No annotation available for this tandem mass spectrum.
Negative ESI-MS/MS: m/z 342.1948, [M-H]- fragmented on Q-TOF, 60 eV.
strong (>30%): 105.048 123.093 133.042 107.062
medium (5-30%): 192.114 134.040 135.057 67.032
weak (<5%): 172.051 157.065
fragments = 133.042 C7H5N2O-, 107.062 C6H7N2-, 105.048 C6H5N2-
formula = C18H25N5O2
smiles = CC(C)Cn1cc(C(=O)Nc2ccc(NC(=O)NC(C)C)cc2)cn1
